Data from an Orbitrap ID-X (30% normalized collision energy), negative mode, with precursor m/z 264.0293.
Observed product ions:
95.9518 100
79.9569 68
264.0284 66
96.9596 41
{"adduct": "[M-H]-", "neutral_mass": "265.0369", "candidate_formulas": "C7H11N3O6S (-1.1 ppm), C10H16ClNOS2 (+1.5 ppm), C7H8F5NO4 (-2.9 ppm), C8H12FN3O2S2 (+4.1 ppm); 19 CHNOPSFCl formulas within 5 ppm", "formula": "C7H11N3O6S", "precursor_ion": "C7H10N3O6S-", "class": "Organic acids and derivatives > Carboxylic acids and derivatives > Amino acids, peptides, and analogues", "name": "Avibactam", "smiles": "OS(=O)(=O)ON1C(=O)N2CC1CCC2C(N)=O"}
